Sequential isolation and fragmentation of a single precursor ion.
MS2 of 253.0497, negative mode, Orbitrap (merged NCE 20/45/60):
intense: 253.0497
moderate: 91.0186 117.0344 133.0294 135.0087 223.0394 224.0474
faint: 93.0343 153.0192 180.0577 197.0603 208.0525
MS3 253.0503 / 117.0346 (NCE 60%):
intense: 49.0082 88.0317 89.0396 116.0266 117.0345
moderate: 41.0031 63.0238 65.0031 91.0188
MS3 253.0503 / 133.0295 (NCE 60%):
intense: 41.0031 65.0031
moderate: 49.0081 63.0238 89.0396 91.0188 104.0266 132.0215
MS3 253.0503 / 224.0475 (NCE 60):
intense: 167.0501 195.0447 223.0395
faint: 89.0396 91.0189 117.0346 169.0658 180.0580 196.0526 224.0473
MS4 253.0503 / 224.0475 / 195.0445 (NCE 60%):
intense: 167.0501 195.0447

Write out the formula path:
C15H9O4-, minus C7H4O3 gives C8H5O-
C15H9O4-, minus C7H4O2 gives C8H5O2-
C15H9O4-, minus CHO gives C14H8O3-, minus CHO gives C13H7O2-
Q: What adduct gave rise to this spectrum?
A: [M-H]-
Q: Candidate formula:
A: C15H10O4
Q: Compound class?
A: Phenylpropanoids and polyketides > Aurone flavonoids
Q: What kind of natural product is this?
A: Shikimates and Phenylpropanoids; Flavonoids; Aurones
Q: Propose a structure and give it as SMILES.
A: c1cc(O)ccc1C=C1Oc2cc(O)ccc2C1=O
Q: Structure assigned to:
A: Hispidol
Q: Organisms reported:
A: Retama raetam, Glycine max
